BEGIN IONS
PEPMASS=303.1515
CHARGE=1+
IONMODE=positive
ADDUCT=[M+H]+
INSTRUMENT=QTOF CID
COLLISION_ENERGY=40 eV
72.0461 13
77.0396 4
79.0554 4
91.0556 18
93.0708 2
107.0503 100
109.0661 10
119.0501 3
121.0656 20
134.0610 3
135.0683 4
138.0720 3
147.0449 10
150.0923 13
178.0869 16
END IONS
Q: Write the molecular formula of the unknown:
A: C17H19FN2O2
Q: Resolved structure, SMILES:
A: CNC(=O)COc1ccccc1CNc1cc(C)ccc1F
